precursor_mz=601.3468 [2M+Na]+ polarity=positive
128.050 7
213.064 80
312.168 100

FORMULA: C16H23N3O2
FRAGMENTS: 312.168 C16H23N3NaO2+; 213.064 C10H10N2NaO2+; 128.050 C9H6N+
SMILES: CC1CCN(C(=O)NCCc2cccc(C(N)=O)c2)CC1
NAME: N-[2-(3-carbamoylphenyl)ethyl]-4-methylpiperidine-1-carboxamide
INSTRUMENT: Bruker timsTOF Pro 2
COLLISION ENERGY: 60 eV
CCS: 239.9
